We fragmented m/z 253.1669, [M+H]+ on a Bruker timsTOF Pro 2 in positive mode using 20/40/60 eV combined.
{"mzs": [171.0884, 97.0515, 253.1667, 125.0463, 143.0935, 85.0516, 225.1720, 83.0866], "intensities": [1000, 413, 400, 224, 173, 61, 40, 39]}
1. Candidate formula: C12H20N4O2
2. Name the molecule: N-(1-cyclohexyl-1H-1,2,4-triazol-3-yl)-2-ethoxyacetamide
3. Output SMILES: CCOCC(=O)Nc1ncn(C2CCCCC2)n1
